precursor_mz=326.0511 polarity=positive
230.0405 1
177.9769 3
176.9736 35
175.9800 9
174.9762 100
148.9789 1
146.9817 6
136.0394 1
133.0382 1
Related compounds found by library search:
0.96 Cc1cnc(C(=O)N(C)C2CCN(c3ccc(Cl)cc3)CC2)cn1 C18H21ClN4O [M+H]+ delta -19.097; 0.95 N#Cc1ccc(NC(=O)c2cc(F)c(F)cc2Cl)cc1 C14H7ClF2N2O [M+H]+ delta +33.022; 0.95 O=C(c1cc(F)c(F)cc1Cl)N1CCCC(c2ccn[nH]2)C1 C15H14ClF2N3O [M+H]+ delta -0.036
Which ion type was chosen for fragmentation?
[M+H]+
Candidate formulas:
C14H10ClF2N3O2 (+2.7 ppm), C11H14Cl2F5N (+4.5 ppm), C10H14F2N3O3PS (-7.2 ppm), C17H6F3N3O (-7.6 ppm); 83 CHNOPSFCl formulas within 10 ppm
Which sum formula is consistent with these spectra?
C14H10ClF2N3O2
Proposed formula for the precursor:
C14H11ClF2N3O2+
What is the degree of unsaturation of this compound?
10
Output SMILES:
NC(=O)Nc1cccc(NC(=O)c2cc(F)c(F)cc2Cl)c1
Give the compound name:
N-[3-(carbamoylamino)phenyl]-2-chloro-4,5-difluorobenzamide
Instrument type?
Bruker timsTOF Pro 2
CE:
40 eV
Collision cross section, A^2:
171.5
